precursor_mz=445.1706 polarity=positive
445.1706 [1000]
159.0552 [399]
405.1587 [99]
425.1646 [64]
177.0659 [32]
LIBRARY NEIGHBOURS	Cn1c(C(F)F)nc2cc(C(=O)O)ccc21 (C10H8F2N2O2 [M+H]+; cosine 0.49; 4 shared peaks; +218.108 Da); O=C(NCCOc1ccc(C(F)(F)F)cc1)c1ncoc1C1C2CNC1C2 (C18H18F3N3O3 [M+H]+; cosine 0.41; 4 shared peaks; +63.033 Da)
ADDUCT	[M+H]+
CANDIDATE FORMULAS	C20H19F3N8O (-0.2 ppm), C17H28F3N2O6P (-0.9 ppm), C12H29ClF3N6O4P (+1.1 ppm), C19H24ClF3N6O (-4.3 ppm); 115 CHNOPSFCl formulas within 5 ppm
FORMULA	C20H19F3N8O
NEUTRAL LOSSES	FH (hydrogen fluoride) to 425.1646
SMILES	n12nc(N3CCCN(C(=O)c4nn(C)c5ccccc45)CC3)ccc1nnc2C(F)(F)F
INSTRUMENT	Orbitrap ID-X
COLLISION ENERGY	20% (normalized)
